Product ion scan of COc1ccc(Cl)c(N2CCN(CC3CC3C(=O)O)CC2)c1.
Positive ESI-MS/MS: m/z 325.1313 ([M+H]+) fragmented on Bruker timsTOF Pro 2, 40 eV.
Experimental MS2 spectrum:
# strong (above 30% of base peak)
184.053
# medium (5-30%)
124.076	148.076	149.084	162.081	168.022	169.029	170.037	191.118	196.053	224.072	227.095
